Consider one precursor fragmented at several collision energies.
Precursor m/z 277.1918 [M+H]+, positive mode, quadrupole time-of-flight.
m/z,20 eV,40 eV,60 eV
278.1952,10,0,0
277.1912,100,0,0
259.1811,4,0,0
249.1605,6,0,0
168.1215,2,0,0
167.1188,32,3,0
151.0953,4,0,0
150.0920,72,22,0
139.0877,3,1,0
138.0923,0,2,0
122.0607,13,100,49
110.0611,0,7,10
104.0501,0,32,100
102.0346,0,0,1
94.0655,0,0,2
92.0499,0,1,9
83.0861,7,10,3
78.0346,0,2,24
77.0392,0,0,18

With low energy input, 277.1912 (C16H25N2O2+) is the prominent product ion; with high energy input, 104.0501 (C7H6N+) is.
- Assign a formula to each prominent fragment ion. 167.1188 C9H15N2O+; 150.0920 C9H12NO+; 122.0607 C7H8NO+; 104.0501 C7H6N+; 83.0861 C6H11+; 78.0346 C5H4N+; 77.0392 C6H5+
- Predicted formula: C16H24N2O2
- Chemical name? N-[2-(6-ethoxypyridin-2-yl)ethyl]-2,4-dimethylpent-4-enamide
- Which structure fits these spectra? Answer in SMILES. c1ccc(OCC)nc1CCNC(=O)C(C)CC(=C)C
